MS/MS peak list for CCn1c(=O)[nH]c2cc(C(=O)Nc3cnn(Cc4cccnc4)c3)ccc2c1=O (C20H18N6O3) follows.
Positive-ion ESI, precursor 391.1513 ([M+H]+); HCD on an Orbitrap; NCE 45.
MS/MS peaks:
strong (>30%): 92.0491 [C6H6N+]
medium (5-30%): 346.0932 [C18H12N5O3+] 217.0607 [C11H9N2O3+] 65.0383 319.1298 [C17H15N6O+]
weak (<5%): 93.0570 [C6H7N+] 80.0493 [C5H6N+]
